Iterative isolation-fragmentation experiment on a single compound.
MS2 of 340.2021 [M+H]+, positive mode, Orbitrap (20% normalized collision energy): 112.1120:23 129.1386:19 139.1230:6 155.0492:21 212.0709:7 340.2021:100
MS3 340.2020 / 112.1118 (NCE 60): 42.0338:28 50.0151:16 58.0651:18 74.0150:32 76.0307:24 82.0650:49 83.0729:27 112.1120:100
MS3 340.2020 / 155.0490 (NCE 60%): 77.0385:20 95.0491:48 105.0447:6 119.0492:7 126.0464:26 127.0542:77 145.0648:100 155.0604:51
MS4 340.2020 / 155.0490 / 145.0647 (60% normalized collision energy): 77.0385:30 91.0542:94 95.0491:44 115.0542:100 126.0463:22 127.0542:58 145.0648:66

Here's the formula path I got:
C20H26N3O2+, minus C13H12N2O2 gives C7H14N+
C20H26N3O2+, minus C9H19N3O gives C11H7O+
- Molecular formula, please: C20H25N3O2
- Molecular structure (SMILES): CN1CCC(CNC(=O)CNC(=O)c2ccc3ccccc3c2)CC1
